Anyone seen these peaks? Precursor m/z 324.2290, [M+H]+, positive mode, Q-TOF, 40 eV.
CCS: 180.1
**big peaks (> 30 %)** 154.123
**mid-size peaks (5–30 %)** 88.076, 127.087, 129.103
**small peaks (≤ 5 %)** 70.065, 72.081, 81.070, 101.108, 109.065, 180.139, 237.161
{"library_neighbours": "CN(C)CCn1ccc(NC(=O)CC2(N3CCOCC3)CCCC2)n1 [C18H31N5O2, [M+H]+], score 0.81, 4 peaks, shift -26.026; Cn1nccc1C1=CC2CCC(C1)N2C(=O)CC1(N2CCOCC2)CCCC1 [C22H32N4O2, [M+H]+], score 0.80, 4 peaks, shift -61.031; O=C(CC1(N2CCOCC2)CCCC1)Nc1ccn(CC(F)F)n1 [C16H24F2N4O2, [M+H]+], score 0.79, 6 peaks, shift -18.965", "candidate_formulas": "C15H34NO4P (-2.5 ppm), C17H29N3O3 (+2.6 ppm), C15H31F2N3S (+3.2 ppm); 15 CHNOPSFCl formulas within 10 ppm", "formula": "C17H29N3O3", "fragments": "237.161 C13H21N2O2+; 180.139 C11H18NO+; 154.123 C9H16NO+; 129.103 C6H13N2O+; 127.087 C6H11N2O+; 88.076 C4H10NO+; 81.070 C6H9+", "smiles": "CC1CN(C(=O)CC2(N3CCOCC3)CCCC2)CC(=O)N1C", "name": "1,6-dimethyl-4-{2-[1-(morpholin-4-yl)cyclopentyl]acetyl}piperazin-2-one"}
